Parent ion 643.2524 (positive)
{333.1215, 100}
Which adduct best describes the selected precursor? [2M+Na]+. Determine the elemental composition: C18H18N2O3. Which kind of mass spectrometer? Bruker timsTOF Pro 2. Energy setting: 20 eV. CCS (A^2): 261.0.
